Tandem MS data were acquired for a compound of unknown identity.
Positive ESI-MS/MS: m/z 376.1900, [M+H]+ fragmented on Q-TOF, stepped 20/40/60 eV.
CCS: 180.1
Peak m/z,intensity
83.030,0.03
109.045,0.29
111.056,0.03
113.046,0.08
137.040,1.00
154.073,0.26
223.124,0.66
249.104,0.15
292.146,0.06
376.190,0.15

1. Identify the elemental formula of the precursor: C17H23FN7O2+
2. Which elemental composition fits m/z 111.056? C5H7N2O+
3. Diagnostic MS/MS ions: 109.045 = fluorobenzyl
4. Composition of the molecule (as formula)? C17H22FN7O2
5. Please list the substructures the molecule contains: amide, urea, benzene ring, piperazine, aryl fluoride
6. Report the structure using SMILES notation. Cc1ccc(C(=O)N2CCN(C(=O)NC(C)c3nnnn3C)CC2)cc1F
7. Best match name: 4-(3-fluoro-4-methylbenzoyl)-N-[1-(1-methyl-1H-1,2,3,4-tetrazol-5-yl)ethyl]piperazine-1-carboxamide
